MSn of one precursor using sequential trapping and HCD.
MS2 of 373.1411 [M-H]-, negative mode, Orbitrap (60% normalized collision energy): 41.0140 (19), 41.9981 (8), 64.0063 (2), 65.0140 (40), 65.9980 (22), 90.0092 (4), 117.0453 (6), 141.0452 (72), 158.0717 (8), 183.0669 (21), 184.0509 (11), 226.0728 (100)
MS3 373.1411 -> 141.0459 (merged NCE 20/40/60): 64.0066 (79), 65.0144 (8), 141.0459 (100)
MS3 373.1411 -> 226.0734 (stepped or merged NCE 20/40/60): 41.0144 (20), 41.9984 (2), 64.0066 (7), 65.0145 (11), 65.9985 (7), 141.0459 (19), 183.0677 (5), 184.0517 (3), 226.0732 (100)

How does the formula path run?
C20H17N6O2- -(C9H9NO)-> C11H8N5O-
1. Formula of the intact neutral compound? C20H18N6O2
2. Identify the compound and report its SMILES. NC(=O)CC(Nc1nc2c(cnn2-c2ccccc2)c(=O)[nH]1)c1ccccc1
